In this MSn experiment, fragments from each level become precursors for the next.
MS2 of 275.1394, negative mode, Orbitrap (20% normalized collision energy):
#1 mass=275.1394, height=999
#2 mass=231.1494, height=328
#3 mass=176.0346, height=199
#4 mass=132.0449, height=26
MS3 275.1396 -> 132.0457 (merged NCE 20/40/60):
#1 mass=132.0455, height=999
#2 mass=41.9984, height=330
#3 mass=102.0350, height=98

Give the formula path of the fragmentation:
C15H19N2O3- -(C7H13NO2)-> C8H6NO-
{"adduct": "[M-H]-", "formula": "C15H20N2O3", "smiles": "C(=O)(O)c1cccc(CNC(=O)N2CCCC2(C)C)c1"}
